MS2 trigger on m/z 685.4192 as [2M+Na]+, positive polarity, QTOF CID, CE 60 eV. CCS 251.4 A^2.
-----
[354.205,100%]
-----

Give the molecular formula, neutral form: C20H29NO3. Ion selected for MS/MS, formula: C40H58N2NaO6+. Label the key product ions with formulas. 354.205 C20H29NNaO3+.
